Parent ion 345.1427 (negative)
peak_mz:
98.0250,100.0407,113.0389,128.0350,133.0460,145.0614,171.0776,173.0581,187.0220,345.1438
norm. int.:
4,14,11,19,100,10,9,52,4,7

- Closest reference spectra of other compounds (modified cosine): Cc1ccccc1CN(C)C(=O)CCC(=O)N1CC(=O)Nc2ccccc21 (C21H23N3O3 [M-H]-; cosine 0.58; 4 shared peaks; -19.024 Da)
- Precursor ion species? [M-H]-
- Neutral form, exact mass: 346.1504
- From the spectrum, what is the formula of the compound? C16H21F3N2O3
- What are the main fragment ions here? 173.0581 C9H8F3-; 133.0460 C9H6F-; 128.0350 C5H6NO3-
- DBE: 6
- Exam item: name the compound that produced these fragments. 3-(4-hydroxyoxolan-3-yl)-1-{3-[2-(trifluoromethyl)phenyl]butan-2-yl}urea
- In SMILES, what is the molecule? CC(NC(=O)NC1COCC1O)C(C)c1ccccc1C(F)(F)F
- Which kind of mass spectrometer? Bruker timsTOF Pro 2
- Which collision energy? 20/40/60 eV combined
- CCS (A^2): 175.1
